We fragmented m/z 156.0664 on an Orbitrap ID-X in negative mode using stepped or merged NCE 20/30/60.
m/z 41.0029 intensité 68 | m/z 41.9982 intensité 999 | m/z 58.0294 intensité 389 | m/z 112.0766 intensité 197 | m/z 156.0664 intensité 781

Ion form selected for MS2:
[M-H]-
Uncharged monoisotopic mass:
157.0739
Formula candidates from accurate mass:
C7H11NO3 (-1.4 ppm)
Formula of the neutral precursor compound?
C7H11NO3
Annotated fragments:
112.0766 C6H10NO-, 58.0294 C2H4NO-, 41.9982 CNO-
Connectivity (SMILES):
O=C1CCCC(CC(=O)O)N1
